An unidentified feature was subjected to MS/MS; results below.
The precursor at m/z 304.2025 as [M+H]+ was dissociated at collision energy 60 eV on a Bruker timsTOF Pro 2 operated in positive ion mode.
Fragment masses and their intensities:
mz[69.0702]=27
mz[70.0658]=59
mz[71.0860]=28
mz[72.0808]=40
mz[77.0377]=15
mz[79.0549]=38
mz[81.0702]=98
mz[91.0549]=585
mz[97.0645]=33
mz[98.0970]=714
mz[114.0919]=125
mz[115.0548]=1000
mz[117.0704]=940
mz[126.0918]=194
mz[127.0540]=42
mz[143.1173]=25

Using [M+H]+, the arithmetic 304.2025 - 1.0073 gives 303.1952 Da for M.
Got 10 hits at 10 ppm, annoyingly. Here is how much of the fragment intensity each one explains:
C10H25N9S -0.5 ppm, 39%
C17H25N3O2 +1.8 ppm, 96%
C15H30NO3P -3.7 ppm, 47%
C10H22FN9O +6.9 ppm, 47%
Looks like C17H25N3O2 is the answer: fragments fit, +1.8 ppm, RDBE 7.
Explaining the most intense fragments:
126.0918 C7H12NO+, loss of C10H14N2O
117.0704 C9H9+, loss of C8H17N3O2
115.0548 C9H7+, loss of C8H19N3O2
98.0970 C6H12N+, loss of C11H14N2O2
91.0549 C7H7+, loss of C10H19N3O2; benzyl/tropylium
Structural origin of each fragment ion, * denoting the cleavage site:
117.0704 *CCC(*)c1ccccc1
115.0548 *CCC(*)c1ccccc1
98.0970 *C1CCC(C)N(*)C1
91.0549 *C(*)c1ccccc1
Final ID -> CC1CCC(C(N)=O)CN1C(=O)CCC(N)c1ccccc1 | C17H25N3O2
